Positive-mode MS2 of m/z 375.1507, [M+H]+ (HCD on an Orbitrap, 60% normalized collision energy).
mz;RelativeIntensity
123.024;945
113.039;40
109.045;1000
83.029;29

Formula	C20H20F2N2O3
Fragments	123.024 C7H4FO+; 109.045 C7H6F+
Smiles	O=C(NOCc1ccc(F)cc1)C1CCCN(C(=O)c2ccc(F)cc2)C1
